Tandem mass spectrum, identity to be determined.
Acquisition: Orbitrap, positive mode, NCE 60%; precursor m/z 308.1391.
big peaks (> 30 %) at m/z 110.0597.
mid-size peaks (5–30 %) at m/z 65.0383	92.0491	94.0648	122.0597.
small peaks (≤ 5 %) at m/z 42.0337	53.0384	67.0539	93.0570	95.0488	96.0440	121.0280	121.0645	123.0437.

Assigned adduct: [M+H]+. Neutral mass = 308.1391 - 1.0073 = 307.1318 Da.
Mass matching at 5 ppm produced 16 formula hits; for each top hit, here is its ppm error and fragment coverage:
C8H15F2N9O2 +0.5 ppm, 100%
C18H17N3O2 -0.8 ppm, 100%
C9H19FN7O2P -1.2 ppm, 100%
C15H18FN3O3 -4.5 ppm, 100%
Coverage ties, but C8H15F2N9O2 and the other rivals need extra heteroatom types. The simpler C18H17N3O2 is right (-0.8 ppm; RDBE 12).
Subformula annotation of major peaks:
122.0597 C7H8NO+, loss of C11H10N2O
110.0597 C6H8NO+, loss of C12H10N2O
94.0648 C6H8N+, loss of C12H10N2O2
92.0491 C6H6N+, loss of C12H12N2O2
Observed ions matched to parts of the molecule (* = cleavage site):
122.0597 *Cc1cccnc1OC
110.0597 *c1cccnc1OC
94.0648 *Cc1cccnc1*
92.0491 *Cc1cccnc1*
Answer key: N-[(2-METHOXYPYRIDIN-3-YL)METHYL]-N-METHYLISOQUINOLINE-1-CARBOXAMIDE (C18H17N3O2); SMILES COc1ncccc1CN(C)C(=O)c1nccc2ccccc12
